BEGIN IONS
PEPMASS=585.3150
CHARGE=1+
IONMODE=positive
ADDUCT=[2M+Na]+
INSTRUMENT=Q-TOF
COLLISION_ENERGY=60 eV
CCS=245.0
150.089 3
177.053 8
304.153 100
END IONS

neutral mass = 281.1627
precursor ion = C30H46N2NaO8+
fragments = 304.153 C15H23NNaO4+, 177.053 C8H10NaO3+, 150.089 C7H13NNaO+
formula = C15H23NO4
rdbe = 5
groups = carboxylic acid, amide, furan
name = 2-ethyl-2-{[(5-ethyl-3-methylfuran-2-yl)formamido]methyl}butanoic acid
smiles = CCc1cc(C)c(C(=O)NCC(CC)(CC)C(=O)O)o1
